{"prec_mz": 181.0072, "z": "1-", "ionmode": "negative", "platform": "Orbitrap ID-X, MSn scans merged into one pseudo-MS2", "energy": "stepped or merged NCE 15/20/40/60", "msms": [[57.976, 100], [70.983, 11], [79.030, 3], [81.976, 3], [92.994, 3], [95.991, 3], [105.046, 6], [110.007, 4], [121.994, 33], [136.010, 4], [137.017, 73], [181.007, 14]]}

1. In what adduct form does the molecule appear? [M-H]-
2. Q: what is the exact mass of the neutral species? 182.0150
3. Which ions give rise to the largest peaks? 137.017 C6H5N2S-; 136.010 C6H4N2S-; 121.994 C5H2N2S-
4. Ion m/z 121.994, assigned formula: C5H2N2S-
5. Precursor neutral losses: CO2 (carbon dioxide) to 137.017
6. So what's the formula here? C7H6N2O2S
7. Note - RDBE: 6
8. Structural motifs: carboxylic acid; imidazole; thiazole
9. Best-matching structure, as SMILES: Cc1nc2sccn2c1C(=O)O
